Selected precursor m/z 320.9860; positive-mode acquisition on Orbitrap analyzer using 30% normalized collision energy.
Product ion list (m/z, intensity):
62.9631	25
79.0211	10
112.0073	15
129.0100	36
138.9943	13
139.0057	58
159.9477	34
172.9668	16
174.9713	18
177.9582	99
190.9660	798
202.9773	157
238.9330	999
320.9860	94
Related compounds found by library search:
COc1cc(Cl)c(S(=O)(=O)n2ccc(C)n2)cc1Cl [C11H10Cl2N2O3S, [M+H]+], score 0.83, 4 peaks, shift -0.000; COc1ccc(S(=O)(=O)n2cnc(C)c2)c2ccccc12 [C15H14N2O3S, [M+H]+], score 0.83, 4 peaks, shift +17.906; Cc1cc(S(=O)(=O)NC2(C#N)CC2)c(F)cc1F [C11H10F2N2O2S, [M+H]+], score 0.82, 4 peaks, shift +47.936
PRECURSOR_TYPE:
[M+H]+
State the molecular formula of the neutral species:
C11H10Cl2N2O3S
Assign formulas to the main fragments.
238.9330 C7H5Cl2O3S+; 159.9477 C6H2Cl2O+
Rings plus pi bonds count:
7
What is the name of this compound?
1-((3,4-dichloro-2-methoxyphenyl)sulfonyl)-4-methyl-1H-imidazole
Propose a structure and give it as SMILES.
COc1c(S(=O)(=O)n2cnc(C)c2)ccc(Cl)c1Cl
